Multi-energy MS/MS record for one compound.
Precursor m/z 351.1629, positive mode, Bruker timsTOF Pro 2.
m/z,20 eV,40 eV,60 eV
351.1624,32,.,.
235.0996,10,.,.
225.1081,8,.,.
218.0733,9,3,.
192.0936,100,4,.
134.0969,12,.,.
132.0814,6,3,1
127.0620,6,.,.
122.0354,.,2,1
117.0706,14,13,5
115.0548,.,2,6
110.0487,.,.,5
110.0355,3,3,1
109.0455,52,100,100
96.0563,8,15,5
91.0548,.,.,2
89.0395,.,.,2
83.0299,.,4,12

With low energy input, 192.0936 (C10H11FN3+) is the prominent product ion; with high energy input, 109.0455 (C7H6F+) is.
1. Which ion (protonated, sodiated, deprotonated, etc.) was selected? [M+H]+
2. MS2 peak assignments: 235.0996 C11H12FN4O+, 192.0936 C10H11FN3+, 134.0969 C9H12N+, 109.0455 C7H6F+
3. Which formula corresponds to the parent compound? C20H19FN4O
4. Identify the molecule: 1-(2,3-dihydro-1H-inden-2-yl)-3-{1-[(4-fluorophenyl)methyl]-1H-pyrazol-5-yl}urea
5. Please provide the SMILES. O=C(Nc1ccnn1Cc1ccc(F)cc1)NC1Cc2ccccc2C1
